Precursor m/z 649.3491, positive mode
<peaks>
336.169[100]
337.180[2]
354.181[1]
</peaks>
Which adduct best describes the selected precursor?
[2M+Na]+
Monoisotopic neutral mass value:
313.1790
Chemical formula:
C18H23N3O2
Top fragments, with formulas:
336.169 C18H23N3NaO2+
Instrument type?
Bruker timsTOF Pro 2
Collision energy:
20 eV
Collision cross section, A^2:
257.6
